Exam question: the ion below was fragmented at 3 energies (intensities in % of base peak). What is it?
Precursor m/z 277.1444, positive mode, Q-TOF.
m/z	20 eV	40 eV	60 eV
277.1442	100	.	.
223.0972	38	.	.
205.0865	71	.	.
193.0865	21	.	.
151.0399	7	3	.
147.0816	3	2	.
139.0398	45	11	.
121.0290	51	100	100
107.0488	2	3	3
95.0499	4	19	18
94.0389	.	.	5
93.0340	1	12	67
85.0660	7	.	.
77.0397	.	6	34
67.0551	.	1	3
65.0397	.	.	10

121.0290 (C7H5O2+) becomes the base peak at high energy, while 277.1442 (C16H21O4+) holds that role at low energy.
What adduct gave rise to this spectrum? [M+H]+
Major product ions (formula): 223.0972 C12H15O4+, 205.0865 C12H13O3+, 193.0865 C11H13O3+, 139.0398 C7H7O3+, 121.0290 C7H5O2+, 95.0499 C6H7O+, 93.0340 C6H5O+, 77.0397 C6H5+
What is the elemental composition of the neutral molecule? C16H20O4
Best-matching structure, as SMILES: c1cc(C(=O)OCC2CC2)ccc1OC1CCOCC1
